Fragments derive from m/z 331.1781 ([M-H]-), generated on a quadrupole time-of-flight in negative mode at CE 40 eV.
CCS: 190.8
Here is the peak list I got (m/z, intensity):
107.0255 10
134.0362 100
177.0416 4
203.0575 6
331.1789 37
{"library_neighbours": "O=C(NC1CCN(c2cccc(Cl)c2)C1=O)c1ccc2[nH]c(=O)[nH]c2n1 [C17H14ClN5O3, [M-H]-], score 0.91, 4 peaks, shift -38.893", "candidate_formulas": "C12H27F3N4OS (-1.2 ppm), C17H24N4O3 (+1.6 ppm), C16H29ClN2O3 (-3.9 ppm), C14H28N4O3S (-8.5 ppm); 25 CHNOPSFCl formulas within 10 ppm", "formula": "C17H24N4O3", "fragments": "203.0575 C9H7N4O2-; 177.0416 C7H5N4O2-; 134.0362 C6H4N3O-", "groups": "amide; pyridine; imidazole", "smiles": "CCC(CC)C1CC(NC(=O)c2ccc3[nH]c(=O)[nH]c3n2)CCO1"}
